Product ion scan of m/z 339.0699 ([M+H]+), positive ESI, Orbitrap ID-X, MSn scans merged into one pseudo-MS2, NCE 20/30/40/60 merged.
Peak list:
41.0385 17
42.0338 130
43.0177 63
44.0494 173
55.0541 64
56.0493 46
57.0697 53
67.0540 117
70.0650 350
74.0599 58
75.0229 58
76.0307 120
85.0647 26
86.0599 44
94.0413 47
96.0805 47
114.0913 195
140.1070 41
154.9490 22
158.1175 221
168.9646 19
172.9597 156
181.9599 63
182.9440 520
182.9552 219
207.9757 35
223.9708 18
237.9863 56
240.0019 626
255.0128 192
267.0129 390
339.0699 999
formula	C15H19BrN2O2
smiles	O=C(NC1CN(C2CCOCC2)C1)c1cccc(Br)c1
